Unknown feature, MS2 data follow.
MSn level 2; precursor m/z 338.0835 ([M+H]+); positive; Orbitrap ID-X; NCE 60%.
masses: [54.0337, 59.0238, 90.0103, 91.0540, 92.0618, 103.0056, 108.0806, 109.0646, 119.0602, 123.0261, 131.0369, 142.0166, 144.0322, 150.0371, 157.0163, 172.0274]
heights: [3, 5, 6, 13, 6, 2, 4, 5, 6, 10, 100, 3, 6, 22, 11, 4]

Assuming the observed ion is [M+H]+, M is 338.0835 - 1.0073 = 337.0762 Da.
46 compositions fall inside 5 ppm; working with C14H16ClN5OS (-0.5 ppm; RDBE 9).
Fragment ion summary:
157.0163 C6H6ClN2O+, loss of C8H11N3S
150.0371 C8H8NS+, loss of C6H9ClN4O
131.0369 C5H8ClN2+, loss of C9H9N3OS
92.0618 C7H8+, loss of C7H9ClN5OS
91.0540 C7H7+, loss of C7H10ClN5OS
These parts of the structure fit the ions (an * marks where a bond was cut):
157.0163 *C(=O)c1c(Cl)c(C)nn1C
150.0371 *C(=S)Nc1ccc(C)cc1
131.0369 *c1c(Cl)c(C)nn1C
92.0618 *c1ccc(C)cc1
Assigned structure Cc1ccc(NC(=S)NNC(=O)c2c(Cl)c(C)nn2C)cc1; molecular formula C14H16ClN5OS.
